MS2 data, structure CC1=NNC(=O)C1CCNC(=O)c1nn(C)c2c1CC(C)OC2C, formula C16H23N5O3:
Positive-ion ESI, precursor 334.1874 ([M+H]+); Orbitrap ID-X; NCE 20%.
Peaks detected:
125.0707:56[C6H9N2O+] 193.0974:18[C10H13N2O2+] 211.1081:20 316.1777:17[C16H22N5O2+] 334.1880:100[C16H24N5O3+]
